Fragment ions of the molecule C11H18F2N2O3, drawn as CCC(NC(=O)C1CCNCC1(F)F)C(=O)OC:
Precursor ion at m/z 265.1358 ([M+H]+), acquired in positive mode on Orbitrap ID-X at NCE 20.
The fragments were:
58.0651 78 [C3H8N+]; 118.0863 84 [C5H12NO2+]; 128.0507 27 [C6H7FNO+]; 148.0570 17 [C6H8F2NO+]; 185.1088 22 [C9H14FN2O+]; 205.1150 24 [C9H15F2N2O+]; 213.1038 30 [C10H14FN2O2+]; 265.1362 100 [C11H19F2N2O3+]
